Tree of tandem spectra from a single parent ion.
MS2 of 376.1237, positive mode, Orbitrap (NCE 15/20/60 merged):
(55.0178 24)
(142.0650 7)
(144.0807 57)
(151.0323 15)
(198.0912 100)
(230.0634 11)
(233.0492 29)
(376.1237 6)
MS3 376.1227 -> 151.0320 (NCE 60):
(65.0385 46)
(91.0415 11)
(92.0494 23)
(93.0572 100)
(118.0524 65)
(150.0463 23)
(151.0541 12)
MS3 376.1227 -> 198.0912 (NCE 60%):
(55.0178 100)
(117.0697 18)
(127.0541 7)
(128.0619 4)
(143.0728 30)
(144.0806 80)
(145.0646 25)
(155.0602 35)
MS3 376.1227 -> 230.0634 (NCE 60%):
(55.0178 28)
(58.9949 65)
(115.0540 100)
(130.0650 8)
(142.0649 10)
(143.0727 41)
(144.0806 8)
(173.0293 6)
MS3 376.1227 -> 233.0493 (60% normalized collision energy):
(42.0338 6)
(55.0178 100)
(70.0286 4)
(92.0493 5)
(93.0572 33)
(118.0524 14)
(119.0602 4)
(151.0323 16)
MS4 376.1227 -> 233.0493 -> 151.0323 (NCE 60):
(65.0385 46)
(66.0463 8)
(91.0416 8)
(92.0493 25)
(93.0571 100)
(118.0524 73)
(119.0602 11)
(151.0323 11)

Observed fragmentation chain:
C20H18N5OS+ -(C7H6N4S)-> C13H12NO+
C20H18N5OS+ -(C7H6N4)-> C13H12NOS+
C20H18N5OS+ -(C10H9N)-> C10H9N4OS+
In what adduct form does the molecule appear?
[M+H]+
What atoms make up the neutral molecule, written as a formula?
C20H17N5OS
What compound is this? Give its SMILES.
O=C(CCSc1nnnn1-c1ccccc1)Nc1cccc2ccccc12
